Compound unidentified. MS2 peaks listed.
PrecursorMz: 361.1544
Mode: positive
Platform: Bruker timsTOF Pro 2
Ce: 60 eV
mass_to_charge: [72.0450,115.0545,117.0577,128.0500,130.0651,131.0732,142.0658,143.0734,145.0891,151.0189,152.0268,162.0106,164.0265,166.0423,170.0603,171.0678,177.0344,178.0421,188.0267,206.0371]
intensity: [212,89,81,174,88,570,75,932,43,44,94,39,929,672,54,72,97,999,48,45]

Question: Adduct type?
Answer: [M+H]+
Question: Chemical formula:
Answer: C17H21ClN6O
Question: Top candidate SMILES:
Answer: CN(C)C(=O)CC1CN(Cc2nnnn2C2CC2)c2ccc(Cl)cc21
